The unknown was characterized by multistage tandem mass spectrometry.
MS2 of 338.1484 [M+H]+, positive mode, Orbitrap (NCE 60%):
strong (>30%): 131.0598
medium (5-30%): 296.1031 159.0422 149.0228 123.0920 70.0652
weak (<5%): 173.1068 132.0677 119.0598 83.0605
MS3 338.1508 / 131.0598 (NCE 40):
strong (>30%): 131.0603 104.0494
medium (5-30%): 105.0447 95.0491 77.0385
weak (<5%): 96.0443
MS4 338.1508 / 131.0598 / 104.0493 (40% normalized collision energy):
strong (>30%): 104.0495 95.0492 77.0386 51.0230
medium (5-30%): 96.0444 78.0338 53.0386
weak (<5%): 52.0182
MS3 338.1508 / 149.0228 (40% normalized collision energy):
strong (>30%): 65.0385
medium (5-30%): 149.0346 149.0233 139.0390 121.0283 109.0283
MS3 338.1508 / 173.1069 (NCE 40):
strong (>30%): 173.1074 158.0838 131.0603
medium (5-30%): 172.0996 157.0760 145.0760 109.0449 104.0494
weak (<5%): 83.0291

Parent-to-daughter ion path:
C19H20N3O3+, minus C11H13NO3 gives C8H7N2+, minus CHN gives C7H6N+
C19H20N3O3+, minus C11H15N3 gives C8H5O3+
C19H20N3O3+, minus C8H7NO3 gives C11H13N2+
MolecularFormula:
C19H19N3O3
Any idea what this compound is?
N-{[1-(PROPAN-2-YL)-1H-1,3-BENZODIAZOL-5-YL]METHYL}-2H-1,3-BENZODIOXOLE-5-CARBOXAMIDE
Elucidated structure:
O1COc2cc(C(=O)NCc3ccc4c(c3)ncn4C(C)C)ccc21
